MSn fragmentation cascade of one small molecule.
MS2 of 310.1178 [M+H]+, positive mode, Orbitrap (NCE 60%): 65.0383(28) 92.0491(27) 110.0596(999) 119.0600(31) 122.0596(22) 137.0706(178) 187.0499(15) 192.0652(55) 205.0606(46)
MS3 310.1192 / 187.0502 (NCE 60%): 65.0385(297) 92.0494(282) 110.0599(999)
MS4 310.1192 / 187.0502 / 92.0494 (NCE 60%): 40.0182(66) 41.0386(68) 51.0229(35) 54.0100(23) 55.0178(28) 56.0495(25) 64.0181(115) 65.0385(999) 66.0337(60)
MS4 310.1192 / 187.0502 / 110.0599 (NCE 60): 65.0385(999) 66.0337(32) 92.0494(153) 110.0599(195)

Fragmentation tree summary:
C17H16N3O3+, minus C7H9NO gives C10H7N2O2+, minus C4HNO2 gives C6H6N+
Q: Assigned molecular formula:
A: C17H15N3O3
Q: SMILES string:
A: c1cc(OC)ccc1NC(=O)c1cnc2c(C)cccn2c1=O
